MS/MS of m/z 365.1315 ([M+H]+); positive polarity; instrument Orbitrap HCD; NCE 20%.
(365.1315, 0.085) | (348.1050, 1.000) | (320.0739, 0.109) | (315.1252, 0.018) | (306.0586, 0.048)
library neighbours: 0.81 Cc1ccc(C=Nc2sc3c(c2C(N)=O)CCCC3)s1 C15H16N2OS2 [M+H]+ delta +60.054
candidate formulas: C13H16N8O5 (-0.4 ppm), C21H20N2O2S (-0.9 ppm), C16H23F2O5P (-2.5 ppm), C12H20N4O9 (+3.3 ppm), C12H19F2N6O3P (+4.9 ppm); 52 CHNOPSFCl formulas within 5 ppm
formula: C21H20N2O2S
fragments: 348.1050 C21H18NO2S+; 320.0739 C19H14NO2S+; 306.0586 C18H12NO2S+
neutral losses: H3N (ammonia) to 348.1050
groups: phenol; primary amine; benzene ring; pyridine; thiophene
smiles: Cc1cc(O)c(-c2ccc(C(C)CN)cc2)c2c1[nH]c(=O)c1sccc12
